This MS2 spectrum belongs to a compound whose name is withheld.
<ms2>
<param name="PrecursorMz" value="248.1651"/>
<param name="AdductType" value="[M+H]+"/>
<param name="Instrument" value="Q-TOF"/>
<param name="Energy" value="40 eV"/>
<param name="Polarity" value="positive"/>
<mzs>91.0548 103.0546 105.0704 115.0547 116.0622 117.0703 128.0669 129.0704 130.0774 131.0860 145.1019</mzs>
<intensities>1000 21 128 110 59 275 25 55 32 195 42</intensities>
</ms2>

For [M+H]+ the neutral molecule weighs 248.1651 - 1.0073 = 247.1578.
We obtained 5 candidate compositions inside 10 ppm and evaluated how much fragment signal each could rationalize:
C8H21N7S -0.4 ppm, 0%
C15H21NO2 +2.4 ppm, 97%
C10H22ClN5 +5.9 ppm, 0%
C8H18FN7O +8.6 ppm, 38%
Highest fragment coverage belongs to C15H21NO2, which deviates by +2.4 ppm and has RDBE 6.
Fragment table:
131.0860 C10H11+, loss of C5H11NO2
117.0703 C9H9+, loss of C6H13NO2
115.0547 C9H7+, loss of C6H15NO2
105.0704 C8H9+, loss of C7H13NO2
91.0548 C7H7+, loss of C8H15NO2; benzyl/tropylium
Which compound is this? 2-[2-(1-phenylpropyl)pyrrolidin-1-yl]acetic acid, C15H21NO2, SMILES C(=O)(O)CN1CCCC1C(CC)c1ccccc1.
